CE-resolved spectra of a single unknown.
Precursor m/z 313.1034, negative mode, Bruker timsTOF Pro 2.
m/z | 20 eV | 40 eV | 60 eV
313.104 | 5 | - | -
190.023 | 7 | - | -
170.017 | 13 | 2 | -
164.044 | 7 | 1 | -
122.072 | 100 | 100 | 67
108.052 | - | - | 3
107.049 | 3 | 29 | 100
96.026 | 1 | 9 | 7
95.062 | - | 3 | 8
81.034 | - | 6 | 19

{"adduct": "[M-H]-", "fragments": "170.017 C6H2F2N3O-; 122.072 C6H8N3-", "formula": "C12H13F3N6O", "smiles": "CCc1ncc(NC(=O)Nc2ccn(CC(F)(F)F)n2)cn1"}
